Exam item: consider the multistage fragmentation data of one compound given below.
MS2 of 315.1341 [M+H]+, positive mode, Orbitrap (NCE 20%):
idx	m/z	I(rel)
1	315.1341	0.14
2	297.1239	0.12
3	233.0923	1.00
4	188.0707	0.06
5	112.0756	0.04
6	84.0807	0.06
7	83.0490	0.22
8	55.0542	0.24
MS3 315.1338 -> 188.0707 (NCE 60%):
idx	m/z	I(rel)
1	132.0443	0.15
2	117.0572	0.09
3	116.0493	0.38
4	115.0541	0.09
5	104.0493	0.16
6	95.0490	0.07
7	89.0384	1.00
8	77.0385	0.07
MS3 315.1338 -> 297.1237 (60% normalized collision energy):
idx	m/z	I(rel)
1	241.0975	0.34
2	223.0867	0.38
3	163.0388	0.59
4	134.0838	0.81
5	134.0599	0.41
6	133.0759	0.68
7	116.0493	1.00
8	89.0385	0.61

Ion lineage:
C17H19N2O4+ -(C6H9NO2)-> C11H10NO2+
C17H19N2O4+ -(H2O)-> C17H17N2O3+
FORMULA: C17H18N2O4
SMILES: O=C(NCc1cc(-c2ccc3c(c2)OCCO3)on1)C1CCC1
